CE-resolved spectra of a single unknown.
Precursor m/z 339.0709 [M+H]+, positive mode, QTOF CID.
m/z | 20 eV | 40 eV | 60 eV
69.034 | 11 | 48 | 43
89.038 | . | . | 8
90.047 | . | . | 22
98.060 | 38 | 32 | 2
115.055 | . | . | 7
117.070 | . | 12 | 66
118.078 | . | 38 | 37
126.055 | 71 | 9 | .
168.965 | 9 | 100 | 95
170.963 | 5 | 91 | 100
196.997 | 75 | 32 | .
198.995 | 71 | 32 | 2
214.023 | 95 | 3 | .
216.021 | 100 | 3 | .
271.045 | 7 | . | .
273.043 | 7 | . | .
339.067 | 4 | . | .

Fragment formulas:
214.023 C9H13BrN+; 196.997 C9H10Br+; 168.965 C7H6Br+; 126.055 C6H8NO2+; 118.078 C9H10+; 117.070 C9H9+; 98.060 C5H8NO+; 90.047 C7H6+
Molecular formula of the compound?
C15H19BrN2O2
Proposed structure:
CC(Cc1ccc(Br)cc1)NC(=O)CNC(=O)C1CC1
Library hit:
N-[1-(4-bromophenyl)propan-2-yl]-2-(cyclopropylformamido)acetamide
